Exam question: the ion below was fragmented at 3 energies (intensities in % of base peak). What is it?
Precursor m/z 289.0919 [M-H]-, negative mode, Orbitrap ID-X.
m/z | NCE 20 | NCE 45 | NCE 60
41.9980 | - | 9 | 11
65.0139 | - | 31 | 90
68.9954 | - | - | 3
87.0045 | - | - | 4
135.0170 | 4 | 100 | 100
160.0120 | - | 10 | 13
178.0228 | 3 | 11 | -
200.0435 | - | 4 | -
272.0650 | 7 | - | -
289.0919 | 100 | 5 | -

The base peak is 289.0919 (C11H12F3N4O2-) when the collision energy is low and 135.0170 (C4H2F3N2-) when it is high.
Main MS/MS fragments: 160.0120 C5HF3N3-, 135.0170 C4H2F3N2-, 65.0139 C3HN2-, 41.9980 CNO-
Which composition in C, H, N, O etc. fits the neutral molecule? C11H13F3N4O2
Assigned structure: NC(=O)C1CCCN(C(=O)c2cc(C(F)(F)F)[nH]n2)C1
